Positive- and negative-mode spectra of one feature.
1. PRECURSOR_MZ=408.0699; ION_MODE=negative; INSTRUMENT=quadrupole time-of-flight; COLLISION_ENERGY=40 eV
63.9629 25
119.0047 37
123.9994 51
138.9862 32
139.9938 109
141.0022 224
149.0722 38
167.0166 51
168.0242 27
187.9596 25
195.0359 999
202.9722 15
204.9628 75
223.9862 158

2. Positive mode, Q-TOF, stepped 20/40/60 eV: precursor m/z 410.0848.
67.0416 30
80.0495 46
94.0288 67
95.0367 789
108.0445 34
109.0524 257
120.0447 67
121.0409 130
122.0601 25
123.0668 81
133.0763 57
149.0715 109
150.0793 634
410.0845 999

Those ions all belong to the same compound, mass 409.0772 from 408.0699 as [M-H]-, 409.0775 from 410.0848 as [M+H]+.
Provide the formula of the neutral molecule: C17H19N3O5S2. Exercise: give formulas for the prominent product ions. from the [M+H]+ precursor, 150.0793 C8H10N2O+, 149.0715 C8H9N2O+, 121.0409 C6H5N2O+, 109.0524 C6H7NO+, 95.0367 C5H5NO+. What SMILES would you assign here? CC1CN(S(=O)(=O)c2cccc(S(=O)(=O)NC3CC3)c2)c2cccnc2O1.
